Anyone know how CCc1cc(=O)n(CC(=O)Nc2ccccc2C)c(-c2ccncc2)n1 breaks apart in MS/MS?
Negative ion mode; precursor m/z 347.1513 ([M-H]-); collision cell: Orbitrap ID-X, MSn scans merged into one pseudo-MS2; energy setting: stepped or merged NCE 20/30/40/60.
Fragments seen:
strong (>30%): 200.0828 [C11H10N3O-] 185.0593 [C10H7N3O-]
medium (5-30%): 41.9984 [CNO-]
weak (<5%): 65.0145 157.0644 [C9H7N3-] 65.9985 289.1457 [C18H17N4-]
